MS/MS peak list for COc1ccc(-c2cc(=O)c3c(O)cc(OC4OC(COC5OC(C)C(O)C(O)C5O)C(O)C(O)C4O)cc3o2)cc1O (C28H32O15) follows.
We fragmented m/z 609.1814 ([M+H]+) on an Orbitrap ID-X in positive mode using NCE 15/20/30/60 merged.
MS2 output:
major (>30%): 286.047 [C15H10O6+]	301.070 [C16H13O6+]
moderate (5-30%): 85.028 [C4H5O2+]	258.051 [C14H10O5+]	463.123 [C22H23O11+]
minor (<5%): 71.049 [C4H7O+]
